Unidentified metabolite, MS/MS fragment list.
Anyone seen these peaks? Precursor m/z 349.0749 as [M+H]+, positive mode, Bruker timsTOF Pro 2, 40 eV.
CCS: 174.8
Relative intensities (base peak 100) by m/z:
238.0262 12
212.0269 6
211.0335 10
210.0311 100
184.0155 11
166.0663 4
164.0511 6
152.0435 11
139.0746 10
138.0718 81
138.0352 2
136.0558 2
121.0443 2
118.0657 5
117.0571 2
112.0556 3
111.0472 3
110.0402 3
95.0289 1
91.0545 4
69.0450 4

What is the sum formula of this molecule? C13H12F4N4OS. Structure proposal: CC(Sc1nncn1CC(F)(F)F)C(=O)Nc1cccc(F)c1. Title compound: N-(3-fluorophenyl)-2-{[4-(2,2,2-trifluoroethyl)-4H-1,2,4-triazol-3-yl]sulfanyl}propanamide.
